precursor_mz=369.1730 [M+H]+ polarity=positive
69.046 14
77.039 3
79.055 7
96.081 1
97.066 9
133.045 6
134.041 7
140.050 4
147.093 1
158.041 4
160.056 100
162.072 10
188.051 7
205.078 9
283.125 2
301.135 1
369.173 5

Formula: C20H21FN4O2
Report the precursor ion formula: C20H22FN4O2+
MS2 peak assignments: 205.078 C11H10FN2O+, 162.072 C10H9FN+, 160.056 C10H7FN+, 97.066 C6H9O+, 69.046 C3H5N2+
Structural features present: amide; alcohol; nitrile; benzene ring; imidazole; aryl fluoride
Q: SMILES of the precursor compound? N#Cc1cc(F)cc(C2(C(=O)NC3CC(Cn4ccnc4)CC3O)CC2)c1
Instrument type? Bruker timsTOF Pro 2
CE: 40 eV
Collision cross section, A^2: 188.1
